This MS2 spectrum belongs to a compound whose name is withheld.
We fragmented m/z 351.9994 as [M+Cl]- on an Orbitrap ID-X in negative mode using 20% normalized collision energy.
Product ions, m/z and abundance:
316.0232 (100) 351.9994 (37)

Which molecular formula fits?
C13H16ClNO2S2
Compound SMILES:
O=C(NCC1(O)CSCCSC1)c1cccc(Cl)c1
